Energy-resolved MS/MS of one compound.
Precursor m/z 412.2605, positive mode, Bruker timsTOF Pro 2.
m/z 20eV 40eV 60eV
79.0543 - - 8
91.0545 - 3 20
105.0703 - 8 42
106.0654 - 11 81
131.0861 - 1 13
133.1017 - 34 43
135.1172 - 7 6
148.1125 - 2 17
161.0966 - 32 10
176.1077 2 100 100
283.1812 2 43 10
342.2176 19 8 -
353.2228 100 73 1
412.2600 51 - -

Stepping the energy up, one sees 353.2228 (C22H29N2O2+) lose its lead to 176.1077 (C11H14NO+).
- Adduct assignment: [M+H]+
- Formula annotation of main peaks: 353.2228 C22H29N2O2+, 342.2176 C20H28N3O2+, 283.1812 C18H23N2O+, 176.1077 C11H14NO+, 161.0966 C11H13O+, 148.1125 C10H14N+, 133.1017 C10H13+, 131.0861 C10H11+
- Identify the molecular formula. C24H33N3O3
- Identify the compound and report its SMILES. CC(=O)NC12CC3CC(C1)CC(C(=O)NCc1cccc(NC(=O)C(C)C)c1)(C3)C2
